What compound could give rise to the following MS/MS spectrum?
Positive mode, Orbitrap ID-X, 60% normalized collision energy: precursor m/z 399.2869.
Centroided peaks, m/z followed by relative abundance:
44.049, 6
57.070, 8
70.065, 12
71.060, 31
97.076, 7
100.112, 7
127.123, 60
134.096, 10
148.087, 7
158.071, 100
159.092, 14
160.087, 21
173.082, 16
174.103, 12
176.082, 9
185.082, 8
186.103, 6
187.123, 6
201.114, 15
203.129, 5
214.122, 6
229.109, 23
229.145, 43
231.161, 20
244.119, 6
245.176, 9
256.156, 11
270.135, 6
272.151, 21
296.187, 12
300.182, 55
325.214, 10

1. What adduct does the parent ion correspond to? [M+H]+
2. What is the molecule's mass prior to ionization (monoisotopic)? 398.2794
3. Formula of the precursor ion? C22H35N6O+
4. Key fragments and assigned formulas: 300.182 C16H22N5O+; 272.151 C14H18N5O+; 231.161 C13H19N4+; 229.145 C13H17N4+; 229.109 C12H13N4O+; 160.087 C9H10N3+; 158.071 C9H8N3+; 127.123 C7H15N2+
5. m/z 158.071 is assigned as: C9H8N3+
6. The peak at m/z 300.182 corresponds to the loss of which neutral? C6H13N
7. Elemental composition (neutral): C22H34N6O
8. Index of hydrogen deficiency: 9
9. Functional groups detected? amide, tertiary amine, pyridine, piperazine, pyrimidine
10. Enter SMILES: CCN(CC)c1nc(C(=O)N2CCN(CC(C)C)CC2)nc2nc(C)cc(C)c12
11. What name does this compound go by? N,N-DIETHYL-5,7-DIMETHYL-2-[4-(2-METHYLPROPYL)PIPERAZINE-1-CARBONYL]PYRIDO[2,3-D]PYRIMIDIN-4-AMINE
